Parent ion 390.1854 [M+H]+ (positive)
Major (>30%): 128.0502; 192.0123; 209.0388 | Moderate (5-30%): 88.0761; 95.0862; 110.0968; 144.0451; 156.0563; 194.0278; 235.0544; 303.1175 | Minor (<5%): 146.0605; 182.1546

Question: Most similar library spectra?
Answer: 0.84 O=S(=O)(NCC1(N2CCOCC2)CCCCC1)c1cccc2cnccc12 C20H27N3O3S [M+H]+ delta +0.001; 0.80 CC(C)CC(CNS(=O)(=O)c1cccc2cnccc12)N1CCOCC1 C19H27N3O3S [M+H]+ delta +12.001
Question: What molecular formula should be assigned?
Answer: C20H27N3O3S
Question: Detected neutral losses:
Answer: C4H9NO (morpholine) to 303.1175
Question: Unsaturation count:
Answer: 9
Question: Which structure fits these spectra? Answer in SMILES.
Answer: CC(NS(=O)(=O)c1cccc2cnccc12)C1(N2CCOCC2)CCCC1
Question: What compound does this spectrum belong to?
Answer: N-{1-[1-(morpholin-4-yl)cyclopentyl]ethyl}isoquinoline-5-sulfonamide
Question: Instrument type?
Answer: Bruker timsTOF Pro 2
Question: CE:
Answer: 40 eV
Question: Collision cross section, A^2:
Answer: 188.4
